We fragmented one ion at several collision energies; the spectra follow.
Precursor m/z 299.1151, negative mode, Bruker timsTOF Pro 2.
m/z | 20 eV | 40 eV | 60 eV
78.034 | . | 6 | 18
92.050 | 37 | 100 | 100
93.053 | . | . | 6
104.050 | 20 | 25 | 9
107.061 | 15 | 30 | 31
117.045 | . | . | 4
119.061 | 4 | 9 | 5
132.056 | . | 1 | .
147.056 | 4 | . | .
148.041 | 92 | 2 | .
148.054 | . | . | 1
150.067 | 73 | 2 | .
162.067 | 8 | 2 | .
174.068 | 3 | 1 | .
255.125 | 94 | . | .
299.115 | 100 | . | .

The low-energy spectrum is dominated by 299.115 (C15H15N4O3-), the high-energy spectrum by 92.050 (C6H6N-).
ADDUCT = [M-H]-
FRAGMENTS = 255.125 C14H15N4O-, 150.067 C7H8N3O-, 148.041 C8H6NO2-, 107.061 C6H7N2-, 104.050 C7H6N-, 92.050 C6H6N-, 78.034 C5H4N-
FORMULA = C15H16N4O3
SMILES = Cc1ncc(C(=O)NC(Cc2ccncc2)C(=O)O)c(C)n1
NAME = 2-[(2,4-dimethylpyrimidin-5-yl)formamido]-3-(pyridin-4-yl)propanoic acid
